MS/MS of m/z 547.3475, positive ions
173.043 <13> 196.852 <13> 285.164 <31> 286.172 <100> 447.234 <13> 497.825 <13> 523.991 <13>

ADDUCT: [2M+Na]+
FORMULA: C14H22N4O
SMILES: CCN1CC(NC(C)c2cc3n(n2)CCC3)CC1=O
NAME: 1-ethyl-4-[(1-{4H,5H,6H-pyrrolo[1,2-b]pyrazol-2-yl}ethyl)amino]pyrrolidin-2-one
INSTRUMENT: Bruker timsTOF Pro 2
COLLISION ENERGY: 20 eV
CCS: 220.8
